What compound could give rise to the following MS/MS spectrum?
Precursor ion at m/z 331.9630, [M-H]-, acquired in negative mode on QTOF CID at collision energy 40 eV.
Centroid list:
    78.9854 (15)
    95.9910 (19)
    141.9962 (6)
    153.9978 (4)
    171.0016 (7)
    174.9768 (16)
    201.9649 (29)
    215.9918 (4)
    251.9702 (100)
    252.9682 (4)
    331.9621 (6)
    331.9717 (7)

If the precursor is [M-H]-, then M = 331.9630 + 1.0073 = 332.9703 Da.
Formula: C12H9ClFNO3S2, +1.9 ppm, RDBE 8 (one of 82 candidates at 10 ppm).
Peak-by-peak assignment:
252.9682 C10H4FNO2S2-, loss of C2H4ClO
251.9702 C11H4ClFNOS-, loss of CH4O2S
215.9918 C11H3FNOS-, loss of CH5ClO2S
201.9649 C6H4NO3S2-, loss of C6H4ClF
95.9910 C4H2NS-, loss of C8H6ClFO3S
78.9854 CH3O2S-, loss of C11H5ClFNOS
The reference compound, CS(=O)(=O)c1ccsc1NC(=O)c1ccc(F)cc1Cl, has the formula C12H9ClFNO3S2.
